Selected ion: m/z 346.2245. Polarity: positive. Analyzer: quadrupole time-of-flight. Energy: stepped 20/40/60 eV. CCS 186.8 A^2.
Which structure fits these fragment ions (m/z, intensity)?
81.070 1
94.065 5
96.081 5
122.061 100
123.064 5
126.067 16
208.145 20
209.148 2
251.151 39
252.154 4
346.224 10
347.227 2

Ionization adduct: [M+H]+. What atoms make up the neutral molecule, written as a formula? C18H27N5O2. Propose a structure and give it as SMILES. Cc1ccc(C(=O)NC2CCCCC2Cc2nn(C)c(=O)n2C)n1C.
